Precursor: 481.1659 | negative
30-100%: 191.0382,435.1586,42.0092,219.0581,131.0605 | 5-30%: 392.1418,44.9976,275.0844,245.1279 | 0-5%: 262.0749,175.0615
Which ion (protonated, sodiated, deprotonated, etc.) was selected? [M+HCOO]-. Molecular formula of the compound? C22H24N6O2S. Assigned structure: COc1ccc2c(CCNC(=O)C(C)Sc3nnnn3-c3cccc(C)c3)c[nH]c2c1. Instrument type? Orbitrap ID-X. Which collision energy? NCE 15%.
